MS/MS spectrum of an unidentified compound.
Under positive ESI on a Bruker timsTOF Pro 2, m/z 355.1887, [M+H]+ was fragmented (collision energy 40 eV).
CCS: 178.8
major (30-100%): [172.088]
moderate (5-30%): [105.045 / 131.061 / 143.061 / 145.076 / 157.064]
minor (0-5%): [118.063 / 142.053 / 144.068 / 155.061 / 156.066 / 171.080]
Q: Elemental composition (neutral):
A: C18H22N6O2
Q: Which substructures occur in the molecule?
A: tertiary amine, pyridine, morpholine, pyrazole
Q: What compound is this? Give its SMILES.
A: Cc1noc(C2CN(Cc3cn(C)nc3-c3cccnc3)CC(C)O2)n1
